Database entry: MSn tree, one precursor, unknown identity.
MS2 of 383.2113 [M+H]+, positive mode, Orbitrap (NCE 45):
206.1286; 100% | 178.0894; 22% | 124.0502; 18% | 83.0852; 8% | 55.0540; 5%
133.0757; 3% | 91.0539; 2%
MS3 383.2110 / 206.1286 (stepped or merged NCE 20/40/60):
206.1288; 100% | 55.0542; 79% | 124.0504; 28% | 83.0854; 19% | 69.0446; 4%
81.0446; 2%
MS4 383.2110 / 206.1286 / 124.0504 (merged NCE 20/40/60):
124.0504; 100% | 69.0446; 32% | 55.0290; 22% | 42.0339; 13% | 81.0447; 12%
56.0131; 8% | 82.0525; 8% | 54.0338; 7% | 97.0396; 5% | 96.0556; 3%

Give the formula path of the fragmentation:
C18H31N4O3S+, minus C7H15NO2S gives C11H16N3O+, minus C6H10 gives C5H6N3O+
Chemical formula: C18H30N4O3S. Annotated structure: Cn1cc(NC(=O)N2CCCC(CS(C)(=O)=O)C2)c(C2CCCCC2)n1.
